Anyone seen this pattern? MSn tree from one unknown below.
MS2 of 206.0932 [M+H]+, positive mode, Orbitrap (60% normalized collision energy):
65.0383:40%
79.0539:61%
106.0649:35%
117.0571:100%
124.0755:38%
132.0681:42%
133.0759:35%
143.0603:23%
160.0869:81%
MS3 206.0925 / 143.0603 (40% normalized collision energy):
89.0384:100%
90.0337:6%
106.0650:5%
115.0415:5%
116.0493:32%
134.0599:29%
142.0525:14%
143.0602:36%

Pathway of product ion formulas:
C10H12N3O2+, minus CH5NO2 gives C9H7N2+
{"formula": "C10H11N3O2", "smiles": "Cc1cnc2c(c1)c(C)nn2CC(=O)O"}
